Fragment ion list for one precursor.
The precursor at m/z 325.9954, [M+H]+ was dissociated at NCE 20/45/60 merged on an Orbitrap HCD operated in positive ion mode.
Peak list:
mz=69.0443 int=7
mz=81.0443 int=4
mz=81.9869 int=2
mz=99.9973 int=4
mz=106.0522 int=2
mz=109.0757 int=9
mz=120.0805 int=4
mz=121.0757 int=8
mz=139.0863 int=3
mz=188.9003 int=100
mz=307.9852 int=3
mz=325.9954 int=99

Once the [M+H]+ adduct is accounted for, M = 325.9954 - 1.0073 = 324.9881 Da.
The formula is C12H12BrN3OS (-1.0 ppm, RDBE 8).
What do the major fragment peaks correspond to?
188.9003 C5H2BrOS+, loss of C7H11N3
121.0757 C7H9N2+, loss of C5H4BrNOS
109.0757 C6H9N2+, loss of C6H4BrNOS
81.0443 C4H5N2+, loss of C8H8BrNOS
69.0443 C3H5N2+, loss of C9H8BrNOS
Identified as O=C(c1cc(Br)cs1)N1CC(Cn2ccnc2)C1 (molecular formula C12H12BrN3OS).
